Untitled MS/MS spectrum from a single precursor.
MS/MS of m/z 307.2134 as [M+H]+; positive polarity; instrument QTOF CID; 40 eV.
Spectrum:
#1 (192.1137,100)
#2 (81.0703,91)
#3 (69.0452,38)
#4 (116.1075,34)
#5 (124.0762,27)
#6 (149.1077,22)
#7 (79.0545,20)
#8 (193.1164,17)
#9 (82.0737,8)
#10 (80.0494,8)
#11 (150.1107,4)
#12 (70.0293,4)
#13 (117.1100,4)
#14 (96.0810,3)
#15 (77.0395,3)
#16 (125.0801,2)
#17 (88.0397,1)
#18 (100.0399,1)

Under [M+H]+, neutral M equals 307.2134 - 1.0073 = 306.2061 Da.
Accurate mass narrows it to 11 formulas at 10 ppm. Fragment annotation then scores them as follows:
C9H26N10S -0.5 ppm, 84%
C16H26N4O2 +1.8 ppm, 92%
C14H31N2O3P -3.6 ppm, 72%
C9H23FN10O +6.8 ppm, 87%
C14H25F3N4 +9.8 ppm, 85%
The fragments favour C16H26N4O2 (+1.8 ppm; RDBE 6).
Assign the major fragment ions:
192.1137 C10H14N3O+, loss of C6H13NO
124.0762 C7H10NO+, loss of C9H17N3O
116.1075 C6H14NO+, loss of C10H13N3O
81.0703 C6H9+, loss of C10H18N4O2
69.0452 C3H5N2+, loss of C13H22N2O2
Substructure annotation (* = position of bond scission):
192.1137 *C(=O)NC1CCCCC1n1cccn1
124.0762 *C(=O)NC1CCCCC1*
116.1075 *N1CCOCC1CC
81.0703 *C1CCCCC1*
We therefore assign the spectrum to CCC1COCCN1C(=O)NC1CCCCC1n1cccn1, a compound of formula C16H26N4O2.
